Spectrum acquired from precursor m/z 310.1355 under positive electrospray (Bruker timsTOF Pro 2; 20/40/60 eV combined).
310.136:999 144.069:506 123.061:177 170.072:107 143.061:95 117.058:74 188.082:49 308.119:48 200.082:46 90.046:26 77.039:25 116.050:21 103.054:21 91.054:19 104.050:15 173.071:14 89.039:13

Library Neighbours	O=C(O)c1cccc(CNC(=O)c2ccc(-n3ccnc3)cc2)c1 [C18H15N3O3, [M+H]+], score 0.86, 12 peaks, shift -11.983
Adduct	[M+H]+
Neutral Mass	309.1277
Formula	C18H16FN3O
Fragments	170.072 C10H8N3+; 144.069 C9H8N2+; 123.061 C8H8F+
Diagnostic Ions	77.039 = phenyl
Smiles	Cc1cc(CNC(=O)c2ccc(-n3ccnc3)cc2)ccc1F
